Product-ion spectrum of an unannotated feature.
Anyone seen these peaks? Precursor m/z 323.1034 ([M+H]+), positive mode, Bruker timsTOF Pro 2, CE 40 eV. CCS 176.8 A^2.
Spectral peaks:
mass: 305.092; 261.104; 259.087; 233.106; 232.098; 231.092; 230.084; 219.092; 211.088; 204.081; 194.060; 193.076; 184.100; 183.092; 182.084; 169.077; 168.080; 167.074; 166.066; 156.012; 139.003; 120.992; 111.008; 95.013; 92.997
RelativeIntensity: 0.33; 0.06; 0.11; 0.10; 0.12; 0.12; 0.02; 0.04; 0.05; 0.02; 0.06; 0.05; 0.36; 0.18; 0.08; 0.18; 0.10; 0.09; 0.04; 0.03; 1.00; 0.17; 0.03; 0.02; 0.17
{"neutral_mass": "322.0954", "fragments": "305.092 C18H13N2O3+, 184.100 C12H12N2+, 183.092 C12H11N2+, 139.003 C6H3O4+, 92.997 C5HO2+", "formula": "C18H14N2O4", "groups": "carboxylic acid; amide; aniline nitrogen; benzene ring; furan", "smiles": "c1(Nc2ccccc2)ccccc1NC(=O)c1cc(C(=O)O)co1"}
